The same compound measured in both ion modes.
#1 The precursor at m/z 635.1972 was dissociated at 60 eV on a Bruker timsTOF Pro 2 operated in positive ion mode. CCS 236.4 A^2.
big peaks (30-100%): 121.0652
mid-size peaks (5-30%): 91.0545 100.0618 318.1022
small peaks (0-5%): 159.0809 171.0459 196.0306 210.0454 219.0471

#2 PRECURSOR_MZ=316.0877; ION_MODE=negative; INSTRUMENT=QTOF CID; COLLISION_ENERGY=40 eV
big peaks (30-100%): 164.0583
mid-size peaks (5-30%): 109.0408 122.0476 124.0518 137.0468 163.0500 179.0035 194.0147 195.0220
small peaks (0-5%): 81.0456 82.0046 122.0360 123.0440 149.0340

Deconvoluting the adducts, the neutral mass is 317.0950 from 635.1972 as [2M+H]+, 317.0950 from 316.0877 as [M-H]-.
formula	C14H15N5O2S
fragments	from the [M-H]- precursor, 194.0147 C6H4N5OS-, 179.0035 C6H3N4OS-, 164.0583 C6H6N5O-, 137.0468 C5H5N4O-, 122.0476 C4H4N5-
smiles	COc1cccc(CSCc2cc(=O)n3nc(N)[nH]c3n2)c1
name	2-amino-5-({[(3-methoxyphenyl)methyl]sulfanyl}methyl)-3H,7H-[1,2,4]triazolo[1,5-a]pyrimidin-7-one
